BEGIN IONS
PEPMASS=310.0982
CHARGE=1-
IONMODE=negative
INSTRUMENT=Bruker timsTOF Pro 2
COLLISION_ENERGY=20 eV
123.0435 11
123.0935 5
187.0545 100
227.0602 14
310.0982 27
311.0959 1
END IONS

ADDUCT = [M-H]-
NEUTRAL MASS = 311.1052
FRAGMENTS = 187.0545 C7H11N2O2S-, 123.0935 C7H11N2-
FORMULA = C12H17N5O3S
GROUPS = sulfonamide, imidazole
SMILES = CC(C)Cn1cnc(S(=O)(=O)Nc2noc(C3CC3)n2)c1
